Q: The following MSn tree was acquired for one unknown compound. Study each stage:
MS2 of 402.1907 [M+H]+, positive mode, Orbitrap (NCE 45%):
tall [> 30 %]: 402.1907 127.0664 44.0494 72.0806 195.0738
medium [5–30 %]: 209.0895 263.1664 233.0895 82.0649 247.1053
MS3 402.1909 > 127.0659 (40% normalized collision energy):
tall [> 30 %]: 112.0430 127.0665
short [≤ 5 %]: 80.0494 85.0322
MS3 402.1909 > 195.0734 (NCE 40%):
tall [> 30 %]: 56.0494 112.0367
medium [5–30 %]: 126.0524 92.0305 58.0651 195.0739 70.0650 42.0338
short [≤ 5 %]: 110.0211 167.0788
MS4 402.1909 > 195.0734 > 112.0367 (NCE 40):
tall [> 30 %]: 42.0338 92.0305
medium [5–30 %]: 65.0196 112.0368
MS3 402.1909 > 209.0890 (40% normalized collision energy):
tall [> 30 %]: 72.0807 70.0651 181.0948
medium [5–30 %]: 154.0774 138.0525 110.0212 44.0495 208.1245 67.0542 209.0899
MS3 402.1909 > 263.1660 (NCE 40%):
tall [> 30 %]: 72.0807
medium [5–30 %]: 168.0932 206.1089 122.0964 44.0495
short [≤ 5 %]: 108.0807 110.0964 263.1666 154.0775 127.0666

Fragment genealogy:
C18H24F4N5O+ -(C12H16F3N3O)-> C6H8FN2+
C18H24F4N5O+ -(C8H15F2N3O)-> C10H9F2N2+
C18H24F4N5O+ -(C7H13F2N3O)-> C11H11F2N2+
C18H24F4N5O+ -(C4H4F3NO)-> C14H20FN4+
Proposed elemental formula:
C18H23F4N5O
In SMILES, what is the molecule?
CCc1ncnc(N2CC3CN(C4CCN(CC(F)(F)F)C4=O)CC3C2)c1F
